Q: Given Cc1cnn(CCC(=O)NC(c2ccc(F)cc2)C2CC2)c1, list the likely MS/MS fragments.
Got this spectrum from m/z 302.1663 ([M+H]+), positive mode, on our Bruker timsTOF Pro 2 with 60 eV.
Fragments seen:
83.0294 ... 9
101.0385 ... 2 C8H5+
109.0452 ... 100 C7H6F+
127.0547 ... 4 C10H7+
128.0620 ... 6
129.0696 ... 4 C10H9+
133.0451 ... 8 C9H6F+
134.0528 ... 12 C9H7F+
146.0530 ... 2 C10H7F+
147.0609 ... 4 C10H8F+
149.0767 ... 3 C10H10F+
CCS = 176.8
